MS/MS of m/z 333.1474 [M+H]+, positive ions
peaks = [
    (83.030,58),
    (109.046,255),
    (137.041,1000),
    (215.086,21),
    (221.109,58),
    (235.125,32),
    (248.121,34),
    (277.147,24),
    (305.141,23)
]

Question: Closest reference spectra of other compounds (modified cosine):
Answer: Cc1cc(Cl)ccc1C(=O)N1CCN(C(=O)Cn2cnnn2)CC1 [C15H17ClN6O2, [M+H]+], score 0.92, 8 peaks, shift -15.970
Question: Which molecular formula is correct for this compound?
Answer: C15H17FN6O2
Question: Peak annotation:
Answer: 235.125 C13H16FN2O+; 221.109 C12H14FN2O+; 137.041 C8H6FO+; 109.046 C7H6F+
Question: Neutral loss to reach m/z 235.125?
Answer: C2H2N4O
Question: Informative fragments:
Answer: 109.046 = fluorobenzyl
Question: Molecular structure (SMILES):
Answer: Cc1cccc(C(=O)N2CCN(C(=O)Cn3cnnn3)CC2)c1F
Question: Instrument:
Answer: Bruker timsTOF Pro 2
Question: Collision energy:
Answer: stepped 20/40/60 eV
Question: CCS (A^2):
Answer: 171.3
